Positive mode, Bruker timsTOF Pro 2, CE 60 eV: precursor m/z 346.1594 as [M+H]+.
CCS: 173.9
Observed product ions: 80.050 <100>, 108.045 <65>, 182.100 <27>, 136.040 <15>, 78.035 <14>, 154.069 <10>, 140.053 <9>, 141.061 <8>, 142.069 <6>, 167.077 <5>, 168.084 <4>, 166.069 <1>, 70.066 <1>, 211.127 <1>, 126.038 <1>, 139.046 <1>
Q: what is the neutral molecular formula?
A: C18H23N3O2S
Q: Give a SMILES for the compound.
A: CC(C)c1csc(C2CCCN(C(=O)Cn3ccccc3=O)C2)n1
